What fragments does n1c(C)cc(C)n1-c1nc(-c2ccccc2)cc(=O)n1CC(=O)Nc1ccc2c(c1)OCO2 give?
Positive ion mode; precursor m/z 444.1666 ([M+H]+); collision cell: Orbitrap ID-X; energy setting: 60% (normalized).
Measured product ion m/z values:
    m/z 109.0758 (1.00)
    m/z 97.0758 (0.76)
    m/z 267.1238 (0.61)
    m/z 171.0552 (0.58)
    m/z 92.0492 (0.38)
    m/z 120.0442 (0.27)
    m/z 148.0390 (0.25)
    m/z 103.0540 (0.11)
